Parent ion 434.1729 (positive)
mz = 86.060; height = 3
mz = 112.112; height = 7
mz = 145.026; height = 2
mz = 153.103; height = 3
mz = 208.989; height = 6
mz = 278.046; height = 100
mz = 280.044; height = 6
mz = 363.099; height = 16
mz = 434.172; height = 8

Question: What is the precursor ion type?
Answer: [M+H]+
Question: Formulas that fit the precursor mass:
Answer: C19H26F3N3O3S (+2.1 ppm), C19H29FNO7P (-2.2 ppm), C27H25F2NS (-4.5 ppm), C15H33Cl2N5O3S (-5.8 ppm), C18H28ClN3O7 (+9.3 ppm); 164 CHNOPSFCl formulas within 10 ppm
Question: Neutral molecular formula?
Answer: C19H26F3N3O3S
Question: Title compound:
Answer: N-[(2S)-1-(pyrrolidin-1-yl)propan-2-yl]-1-[2-(trifluoromethyl)benzenesulfonyl]pyrrolidine-2-carboxamide
Question: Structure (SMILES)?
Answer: CC(CN1CCCC1)NC(=O)C1CCCN1S(=O)(=O)c1ccccc1C(F)(F)F
Question: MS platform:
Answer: Bruker timsTOF Pro 2
Question: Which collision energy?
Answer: 40 eV
Question: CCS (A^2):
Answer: 187.2
